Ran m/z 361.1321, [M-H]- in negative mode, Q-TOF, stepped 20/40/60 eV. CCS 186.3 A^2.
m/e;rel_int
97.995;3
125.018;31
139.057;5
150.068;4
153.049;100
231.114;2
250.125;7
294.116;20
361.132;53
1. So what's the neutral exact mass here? 362.1388
2. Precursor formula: C15H20F3N4OS-
3. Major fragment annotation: 153.049 C7H9N2S-, 125.018 C5H5N2S-
4. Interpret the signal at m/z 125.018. C5H5N2S-
5. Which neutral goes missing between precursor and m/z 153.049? C8H11F3N2O
6. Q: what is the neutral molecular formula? C15H21F3N4OS
7. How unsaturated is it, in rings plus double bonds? 6
8. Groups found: tertiary amine; urea; pyrrolidine; thiazole; trifluoromethyl
9. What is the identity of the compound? 1-(4-cyclobutyl-1,3-thiazol-2-yl)-3-{[1-(2,2,2-trifluoroethyl)pyrrolidin-3-yl]methyl}urea
10. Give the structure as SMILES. O=C(NCC1CCN(CC(F)(F)F)C1)Nc1nc(C2CCC2)cs1
